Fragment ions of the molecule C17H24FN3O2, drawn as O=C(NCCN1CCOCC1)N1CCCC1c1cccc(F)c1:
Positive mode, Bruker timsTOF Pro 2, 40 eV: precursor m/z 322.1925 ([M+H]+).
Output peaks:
> (87.055,5%) (C3H7N2O+)
> (99.055,5%) (C4H7N2O+)
> (109.045,15%) (C7H6F+)
> (113.071,3%) (C5H9N2O+)
> (114.092,21%) (C6H12NO+)
> (129.070,5%) (C10H9+)
> (147.061,4%) (C10H8F+)
> (149.077,96%) (C10H10F+)
> (157.097,55%) (C7H13N2O2+)
> (166.103,4%) (C10H13FN+)
> (192.082,3%) (C11H11FNO+)
> (235.125,100%) (C13H16FN2O+)
